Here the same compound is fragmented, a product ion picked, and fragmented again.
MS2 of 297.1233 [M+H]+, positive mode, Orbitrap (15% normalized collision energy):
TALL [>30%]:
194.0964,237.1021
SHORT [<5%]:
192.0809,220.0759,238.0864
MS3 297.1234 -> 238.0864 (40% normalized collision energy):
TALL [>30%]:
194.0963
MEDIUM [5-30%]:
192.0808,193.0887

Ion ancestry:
C17H17N2O3+ -(C2H5NO)-> C15H12NO2+
Q: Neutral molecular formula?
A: C17H16N2O3
Q: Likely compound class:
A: Organoheterocyclic compounds > Benzazepines > Dibenzazepines
Q: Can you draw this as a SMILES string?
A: CC(=O)OC1Cc2ccccc2N(C(N)=O)c2ccccc21
Q: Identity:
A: Eslicarbazepine acetate
